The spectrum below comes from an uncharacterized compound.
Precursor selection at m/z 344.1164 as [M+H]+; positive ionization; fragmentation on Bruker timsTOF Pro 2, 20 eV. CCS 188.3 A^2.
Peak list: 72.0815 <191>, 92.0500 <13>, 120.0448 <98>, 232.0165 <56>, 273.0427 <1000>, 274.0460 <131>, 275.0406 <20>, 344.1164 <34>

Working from [M+H]+: M = 344.1164 - 1.0073 = 343.1091 Da.
Taking C18H18ClN3O2 from the 66 candidates at 10 ppm (+1.1 ppm error, RDBE 11).
Can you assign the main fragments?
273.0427 C14H10ClN2O2+, loss of pyrrolidine (C4H9N)
232.0165 C12H7ClNO2+, loss of C6H12N2
120.0448 C7H6NO+, loss of C11H13ClN2O
72.0815 C4H10N+, loss of C14H9ClN2O2
Fragment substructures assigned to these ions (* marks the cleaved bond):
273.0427 *C(=O)c1ccc(Cl)cc1NC(=O)c1cccnc1C
120.0448 *C(=O)c1cccnc1C
72.0815 *N1CCCC1
So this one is N-[5-chloro-2-(pyrrolidine-1-carbonyl)phenyl]-2-methylpyridine-3-carboxamide, C18H18ClN3O2, with SMILES Cc1ncccc1C(=O)Nc1cc(Cl)ccc1C(=O)N1CCCC1.
